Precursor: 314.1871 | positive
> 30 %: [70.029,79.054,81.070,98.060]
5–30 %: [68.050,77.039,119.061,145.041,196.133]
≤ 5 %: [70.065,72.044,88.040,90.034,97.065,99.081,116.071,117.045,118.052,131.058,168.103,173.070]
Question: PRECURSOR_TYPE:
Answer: [M+H]+
Question: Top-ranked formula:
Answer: C18H23N3O2
Question: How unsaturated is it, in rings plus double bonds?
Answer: 9
Question: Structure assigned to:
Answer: 3-(1H-1,3-benzodiazol-1-yl)-1-(octahydro-2H-1,4-benzoxazin-4-yl)propan-1-one
Question: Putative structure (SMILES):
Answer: c1ccc2ncn(CCC(=O)N3CCOC4CCCCC43)c2c1
Question: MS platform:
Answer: Bruker timsTOF Pro 2
Question: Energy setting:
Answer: 60 eV
Question: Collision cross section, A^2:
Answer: 178.6
